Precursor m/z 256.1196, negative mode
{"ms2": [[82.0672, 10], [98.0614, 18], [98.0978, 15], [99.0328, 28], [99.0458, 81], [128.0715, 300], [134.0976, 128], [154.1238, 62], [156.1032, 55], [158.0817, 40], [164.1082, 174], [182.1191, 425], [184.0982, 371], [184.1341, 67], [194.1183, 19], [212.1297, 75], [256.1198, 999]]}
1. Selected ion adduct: [M-H]-
2. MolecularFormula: C12H19NO5
3. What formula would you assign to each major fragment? 184.0982 C9H14NO3-; 182.1191 C10H16NO2-; 128.0715 C6H10NO2-
4. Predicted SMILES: O=C(O)CN(C(=O)C1CCCO1)C1CCOCC1
5. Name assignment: 2-[N-(oxan-4-yl)-1-(oxolan-2-yl)formamido]acetic acid
6. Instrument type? Bruker timsTOF Pro 2
7. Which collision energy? 20 eV
8. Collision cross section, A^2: 162.5
